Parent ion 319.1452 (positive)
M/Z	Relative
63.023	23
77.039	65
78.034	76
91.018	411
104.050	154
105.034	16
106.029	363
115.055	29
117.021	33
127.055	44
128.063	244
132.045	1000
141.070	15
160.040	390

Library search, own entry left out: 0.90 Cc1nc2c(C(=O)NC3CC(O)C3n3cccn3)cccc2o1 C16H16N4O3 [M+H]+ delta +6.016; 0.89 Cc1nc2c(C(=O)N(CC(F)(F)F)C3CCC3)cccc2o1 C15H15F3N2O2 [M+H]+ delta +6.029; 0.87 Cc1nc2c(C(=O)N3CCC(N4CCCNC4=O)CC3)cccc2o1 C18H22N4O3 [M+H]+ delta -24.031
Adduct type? [M+H]+
Deduce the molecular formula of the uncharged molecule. C20H18N2O2
What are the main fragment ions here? 160.040 C9H6NO2+; 132.045 C8H6NO+; 91.018 C6H3O+
Structure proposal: Cc1nc2c(C(=O)N3Cc4ccccc4C4(CC4)C3)cccc2o1
Name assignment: 2'-(2-methyl-1,3-benzoxazole-4-carbonyl)-2',3'-dihydro-1'H-spiro[cyclopropane-1,4'-isoquinoline]
Which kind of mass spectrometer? Bruker timsTOF Pro 2
Collision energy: 60 eV
CCS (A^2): 174.4
